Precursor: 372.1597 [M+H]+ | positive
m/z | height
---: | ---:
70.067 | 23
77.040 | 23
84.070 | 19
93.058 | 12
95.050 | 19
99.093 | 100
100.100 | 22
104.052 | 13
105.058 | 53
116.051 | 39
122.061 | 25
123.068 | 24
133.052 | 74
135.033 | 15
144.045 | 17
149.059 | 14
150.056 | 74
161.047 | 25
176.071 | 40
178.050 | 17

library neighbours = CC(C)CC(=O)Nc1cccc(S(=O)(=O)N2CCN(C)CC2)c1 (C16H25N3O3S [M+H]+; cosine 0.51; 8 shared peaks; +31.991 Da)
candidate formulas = C12H21F4N7S (+2.4 ppm), C16H25N3O5S (+2.5 ppm), C17H18FN7O2 (+4.9 ppm), C18H26ClNO5 (+6.7 ppm); 74 CHNOPSFCl formulas within 10 ppm
formula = C16H25N3O5S
fragments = 176.071 C10H10NO2+; 150.056 C8H8NO2+; 133.052 C8H7NO+; 123.068 C7H9NO+; 122.061 C7H8NO+; 105.058 C7H7N+; 99.093 C5H11N2+; 77.040 C6H5+
diagnostic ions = 77.040 = phenyl
smiles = COc1ccc(S(=O)(=O)N2CCN(C)CC2)cc1NC(=O)C(C)OC
instrument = Bruker timsTOF Pro 2
collision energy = 60 eV
ccs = 184.2
